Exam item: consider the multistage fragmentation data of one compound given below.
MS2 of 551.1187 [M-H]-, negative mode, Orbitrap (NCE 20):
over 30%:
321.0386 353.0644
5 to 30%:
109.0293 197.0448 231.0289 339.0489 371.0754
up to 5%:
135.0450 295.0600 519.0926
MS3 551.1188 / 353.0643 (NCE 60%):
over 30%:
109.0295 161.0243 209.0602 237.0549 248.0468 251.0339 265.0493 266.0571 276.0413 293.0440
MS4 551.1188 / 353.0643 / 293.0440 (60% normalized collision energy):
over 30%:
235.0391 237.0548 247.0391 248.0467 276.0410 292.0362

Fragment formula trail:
C28H23O12-, minus C9H10O5 gives C19H13O7-, minus C2H4O2 gives C17H9O5-
Q: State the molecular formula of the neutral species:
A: C28H24O12
Q: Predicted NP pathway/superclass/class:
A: Shikimates and Phenylpropanoids; Lignans
Q: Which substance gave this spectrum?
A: Monomethyl lithospermate
Q: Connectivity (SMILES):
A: COC(=O)C1c2c(C=CC(=O)OC(Cc3ccc(O)c(O)c3)C(=O)O)ccc(O)c2OC1c1ccc(O)c(O)c1
Q: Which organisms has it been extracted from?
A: Salvia miltiorrhiza, Lithospermum erythrorhizon
